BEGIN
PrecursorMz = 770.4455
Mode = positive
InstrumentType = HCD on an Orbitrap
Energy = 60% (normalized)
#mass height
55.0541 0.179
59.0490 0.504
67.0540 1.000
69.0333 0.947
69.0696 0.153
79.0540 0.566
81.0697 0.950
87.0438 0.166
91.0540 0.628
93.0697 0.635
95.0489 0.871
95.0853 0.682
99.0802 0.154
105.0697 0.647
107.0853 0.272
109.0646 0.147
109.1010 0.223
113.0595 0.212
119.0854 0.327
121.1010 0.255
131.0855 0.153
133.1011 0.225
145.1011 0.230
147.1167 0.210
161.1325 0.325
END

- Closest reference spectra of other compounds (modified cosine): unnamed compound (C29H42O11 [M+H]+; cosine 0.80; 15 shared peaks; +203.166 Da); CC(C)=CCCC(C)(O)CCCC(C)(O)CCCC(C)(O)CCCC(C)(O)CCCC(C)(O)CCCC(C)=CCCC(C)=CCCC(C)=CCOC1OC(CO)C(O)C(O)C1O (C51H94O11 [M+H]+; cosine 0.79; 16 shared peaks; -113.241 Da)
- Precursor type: [M+H]+
- So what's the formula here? C43H63NO11
- What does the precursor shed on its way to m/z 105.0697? C35H55NO11
- Which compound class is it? Phenylpropanoids and polyketides > Macrolides and analogues > Milbemycins
- Proposed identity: selamectin
- Inferred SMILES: C12C=C(C)C(=NO)C3OCC(=CC=CC(C)C(OC4CC(OC)C(O)C(C)O4)C(C)=CCC4CC(CC5(CCC(C)C(C6CCCCC6)O5)O4)OC1=O)C23O
